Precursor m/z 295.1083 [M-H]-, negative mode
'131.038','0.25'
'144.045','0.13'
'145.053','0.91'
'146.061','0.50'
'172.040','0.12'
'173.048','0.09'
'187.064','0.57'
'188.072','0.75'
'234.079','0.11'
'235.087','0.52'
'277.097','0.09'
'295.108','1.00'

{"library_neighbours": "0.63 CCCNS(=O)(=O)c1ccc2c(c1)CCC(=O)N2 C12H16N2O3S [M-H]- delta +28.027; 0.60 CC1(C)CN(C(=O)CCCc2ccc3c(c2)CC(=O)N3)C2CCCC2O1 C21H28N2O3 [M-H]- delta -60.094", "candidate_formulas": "C13H20F3O2P (+0.9 ppm), C17H16N2O3 (-1.7 ppm), C11H17N6O2P (+1.7 ppm), C10H13FN8O2 (+3.5 ppm), C12H19F3N2OS (-4.9 ppm); 17 CHNOPSFCl formulas within 5 ppm", "formula": "C17H16N2O3", "fragments": "235.087 C15H11N2O-, 234.079 C15H10N2O-, 188.072 C11H10NO2-, 187.064 C11H9NO2-, 172.040 C10H6NO2-, 146.061 C9H8NO-, 145.053 C9H7NO-, 144.045 C9H6NO-", "class": "Phenols / 1-hydroxy-4-unsubstituted benzenoids", "smiles": "OC(c1cccnc1)c1cc(O)cc(-c2c(C)noc2C)c1", "name": "OXFBD04", "instrument": "Orbitrap ID-X, MSn scans merged into one pseudo-MS2", "collision_energy": "NCE 20/30/40/60 merged"}
